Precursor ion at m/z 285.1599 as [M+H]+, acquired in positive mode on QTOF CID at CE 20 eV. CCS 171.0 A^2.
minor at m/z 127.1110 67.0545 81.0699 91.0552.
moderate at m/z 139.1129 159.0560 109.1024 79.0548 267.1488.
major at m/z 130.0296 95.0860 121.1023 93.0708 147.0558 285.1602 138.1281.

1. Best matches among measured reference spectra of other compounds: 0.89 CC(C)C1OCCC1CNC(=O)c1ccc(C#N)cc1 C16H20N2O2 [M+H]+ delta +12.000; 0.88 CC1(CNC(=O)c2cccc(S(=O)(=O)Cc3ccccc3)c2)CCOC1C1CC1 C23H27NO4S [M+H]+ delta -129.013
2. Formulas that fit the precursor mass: C17H20N2O2 (+0.5 ppm), C15H25O3P (-5.3 ppm), C11H22F2N2O4 (-7.5 ppm), C15H19F3N2 (+9.1 ppm), C12H26FO4P (-9.3 ppm); 25 CHNOPSFCl formulas within 10 ppm
3. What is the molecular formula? C17H20N2O2
4. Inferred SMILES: N#Cc1cccc(C(=O)NCC2CCOC3(CCC3)C2)c1
